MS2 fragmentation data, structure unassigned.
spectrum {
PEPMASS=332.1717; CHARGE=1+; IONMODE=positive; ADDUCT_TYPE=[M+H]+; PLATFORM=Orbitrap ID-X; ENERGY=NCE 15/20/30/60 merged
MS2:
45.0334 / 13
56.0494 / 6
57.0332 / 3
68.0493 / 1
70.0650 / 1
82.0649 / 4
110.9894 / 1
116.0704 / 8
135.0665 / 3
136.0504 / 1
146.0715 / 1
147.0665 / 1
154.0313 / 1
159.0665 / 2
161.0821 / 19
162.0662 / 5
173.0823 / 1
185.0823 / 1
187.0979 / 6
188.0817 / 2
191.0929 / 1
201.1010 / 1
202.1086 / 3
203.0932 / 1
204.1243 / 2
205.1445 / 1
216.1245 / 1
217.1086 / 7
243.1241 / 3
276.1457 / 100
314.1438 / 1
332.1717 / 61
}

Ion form [M+H]+; neutral M computed as 332.1717 - 1.0073 = 331.1644.
Q: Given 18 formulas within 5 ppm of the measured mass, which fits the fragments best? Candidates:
C16H21N5O3 0.0 ppm, 98%
C16H29NO2S2 +1.4 ppm, 74%
C10H22N9O2P +3.1 ppm, 90%
Looks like C16H21N5O3 is the answer: fragments fit, 0.0 ppm, RDBE 9.
Diagnostic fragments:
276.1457 C13H18N5O2+, loss of C3H4O
217.1086 C11H13N4O+, loss of C5H9NO2
161.0821 C8H9N4+, loss of C8H13NO3
116.0704 C5H10NO2+, loss of C11H12N4O
45.0334 C2H5O+, loss of C14H17N5O2
These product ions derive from CCc1nc(-c2ccc(N3CCN(C(=O)COC)CC3)nc2)no1, molecular formula C16H21N5O3.
